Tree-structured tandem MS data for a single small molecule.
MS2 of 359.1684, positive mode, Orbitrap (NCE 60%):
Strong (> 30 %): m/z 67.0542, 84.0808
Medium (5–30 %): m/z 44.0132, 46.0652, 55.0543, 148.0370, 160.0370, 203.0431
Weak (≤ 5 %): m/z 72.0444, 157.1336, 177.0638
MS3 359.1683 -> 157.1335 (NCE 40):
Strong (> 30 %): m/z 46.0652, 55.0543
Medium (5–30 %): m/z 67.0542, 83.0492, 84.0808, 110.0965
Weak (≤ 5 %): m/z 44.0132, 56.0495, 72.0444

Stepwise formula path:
C16H22F3N4O2+ -(C8H5F3N2O)-> C8H17N2O+
Q: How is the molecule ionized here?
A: [M+H]+
Q: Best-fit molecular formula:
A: C16H21F3N4O2
Q: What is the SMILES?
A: CCNC(=O)C1(CNC(=O)NCc2cnccc2C(F)(F)F)CCC1
